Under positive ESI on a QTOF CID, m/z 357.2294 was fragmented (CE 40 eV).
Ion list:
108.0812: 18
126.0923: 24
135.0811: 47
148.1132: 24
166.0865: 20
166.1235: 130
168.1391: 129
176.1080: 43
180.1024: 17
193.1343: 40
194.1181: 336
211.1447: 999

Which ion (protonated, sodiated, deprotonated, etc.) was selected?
[M+H]+
What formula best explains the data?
C20H28N4O2
Give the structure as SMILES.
C1CC(C2OCCC2C(N)=O)CCN1CCc1nc2ccccc2n1C
